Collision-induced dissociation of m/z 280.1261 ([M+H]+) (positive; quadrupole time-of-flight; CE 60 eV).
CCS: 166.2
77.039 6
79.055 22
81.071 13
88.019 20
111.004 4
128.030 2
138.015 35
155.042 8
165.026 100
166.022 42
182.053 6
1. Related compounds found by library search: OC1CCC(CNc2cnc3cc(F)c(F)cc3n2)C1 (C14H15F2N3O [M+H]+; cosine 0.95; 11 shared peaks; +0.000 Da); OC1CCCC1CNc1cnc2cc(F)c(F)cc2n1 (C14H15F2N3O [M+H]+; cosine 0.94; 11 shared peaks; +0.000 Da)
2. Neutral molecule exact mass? 279.1183
3. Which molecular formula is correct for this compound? C14H15F2N3O
4. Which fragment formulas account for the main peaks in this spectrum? 182.053 C8H6F2N3+, 165.026 C8H3F2N2+, 81.071 C6H9+, 79.055 C6H7+
5. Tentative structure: OC1CCC(Nc2cnc3cc(F)c(F)cc3n2)CC1
6. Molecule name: (1r,4r)-4-[(6,7-difluoroquinoxalin-2-yl)amino]cyclohexan-1-ol
